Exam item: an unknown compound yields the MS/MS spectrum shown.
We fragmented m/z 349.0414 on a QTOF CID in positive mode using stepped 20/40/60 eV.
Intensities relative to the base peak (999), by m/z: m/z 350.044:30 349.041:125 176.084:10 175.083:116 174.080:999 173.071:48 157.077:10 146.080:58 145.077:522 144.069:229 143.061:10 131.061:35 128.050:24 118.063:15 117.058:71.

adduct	[M+H]+
formula	C16H13ClN2O3S
smiles	S(=O)(=O)(Nc1ccc(OC)c2cccnc12)c1ccc(Cl)cc1
